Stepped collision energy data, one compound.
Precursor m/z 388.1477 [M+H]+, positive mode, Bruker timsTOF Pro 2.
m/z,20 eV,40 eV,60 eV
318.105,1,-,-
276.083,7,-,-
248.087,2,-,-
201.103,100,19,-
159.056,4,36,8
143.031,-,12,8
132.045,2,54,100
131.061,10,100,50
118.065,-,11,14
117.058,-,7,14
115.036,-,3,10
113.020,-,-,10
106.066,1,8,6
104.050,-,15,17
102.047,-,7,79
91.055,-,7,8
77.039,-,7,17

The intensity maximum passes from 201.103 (C12H13N2O+) at low energy to 132.045 (C8H6NO+) at high energy.
Fragments: 201.103 C12H13N2O+, 143.031 C7H5F2O+, 132.045 C8H6NO+, 131.061 C8H7N2+, 118.065 C8H8N+, 117.058 C8H7N+, 115.036 C6H5F2+, 104.050 C7H6N+
Formula: C20H19F2N3O3
Smiles: CCCc1nc(C(NC(=O)COc2ccc(F)cc2F)c2ccccc2)no1
